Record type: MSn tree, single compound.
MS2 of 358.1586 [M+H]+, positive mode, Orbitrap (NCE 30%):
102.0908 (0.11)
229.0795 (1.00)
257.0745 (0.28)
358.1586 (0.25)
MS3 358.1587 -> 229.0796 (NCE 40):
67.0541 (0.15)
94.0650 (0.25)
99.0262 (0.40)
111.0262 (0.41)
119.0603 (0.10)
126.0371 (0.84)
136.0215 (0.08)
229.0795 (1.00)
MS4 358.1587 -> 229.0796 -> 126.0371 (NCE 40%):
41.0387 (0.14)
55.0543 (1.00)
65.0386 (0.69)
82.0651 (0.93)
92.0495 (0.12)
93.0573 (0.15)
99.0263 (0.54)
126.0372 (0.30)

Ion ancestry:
C19H24N3O2S+ -(C6H11NO2)-> C13H13N2S+ -(C7H5N)-> C6H8NS+
Formula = C19H23N3O2S
Smiles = CC1CN(C(=O)C2CCCc3sc(Nc4ccccc4)nc32)CCO1
